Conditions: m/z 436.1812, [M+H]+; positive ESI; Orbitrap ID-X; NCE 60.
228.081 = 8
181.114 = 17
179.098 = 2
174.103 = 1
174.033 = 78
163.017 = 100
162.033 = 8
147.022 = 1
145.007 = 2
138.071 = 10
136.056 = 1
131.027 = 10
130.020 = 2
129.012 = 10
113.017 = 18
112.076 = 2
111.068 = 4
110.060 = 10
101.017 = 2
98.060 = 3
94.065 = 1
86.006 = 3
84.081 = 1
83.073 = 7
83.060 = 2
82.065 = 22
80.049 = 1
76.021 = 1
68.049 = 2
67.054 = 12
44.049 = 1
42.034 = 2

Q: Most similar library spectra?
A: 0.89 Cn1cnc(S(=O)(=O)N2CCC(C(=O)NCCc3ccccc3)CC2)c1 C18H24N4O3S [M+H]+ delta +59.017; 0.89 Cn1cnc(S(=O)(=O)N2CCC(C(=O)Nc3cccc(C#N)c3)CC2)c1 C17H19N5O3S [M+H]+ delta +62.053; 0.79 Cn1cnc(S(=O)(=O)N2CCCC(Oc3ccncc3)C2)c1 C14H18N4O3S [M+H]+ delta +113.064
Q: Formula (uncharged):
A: C20H26FN5O3S
Q: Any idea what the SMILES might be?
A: Cn1cnc(S(=O)(=O)N2CCC(C(=O)N3CCN(c4ccc(F)cc4)CC3)CC2)c1
Q: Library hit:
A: 1-(4-FLUOROPHENYL)-4-{1-[(1-METHYL-1H-IMIDAZOL-4-YL)SULFONYL]PIPERIDINE-4-CARBONYL}PIPERAZINE
